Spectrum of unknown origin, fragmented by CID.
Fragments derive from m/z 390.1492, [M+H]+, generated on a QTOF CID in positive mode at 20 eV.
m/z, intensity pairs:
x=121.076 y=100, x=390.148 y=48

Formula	C19H23N3O4S
Smiles	O=C(NC1CCCc2cn[nH]c21)C1(S(=O)(=O)c2ccccc2)CCOCC1
